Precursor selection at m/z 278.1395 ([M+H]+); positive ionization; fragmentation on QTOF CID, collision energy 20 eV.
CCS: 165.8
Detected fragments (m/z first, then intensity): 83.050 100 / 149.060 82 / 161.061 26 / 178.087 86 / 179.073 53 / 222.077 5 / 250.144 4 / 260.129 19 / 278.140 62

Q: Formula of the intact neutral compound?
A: C15H19NO4
Q: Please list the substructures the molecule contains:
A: carboxylic acid, amide, methoxy, benzene ring
Q: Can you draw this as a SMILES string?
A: COc1cc(C(=O)O)ccc1CCNC(=O)C1(C)CC1
Q: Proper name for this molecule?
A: 3-methoxy-4-{2-[(1-methylcyclopropyl)formamido]ethyl}benzoic acid
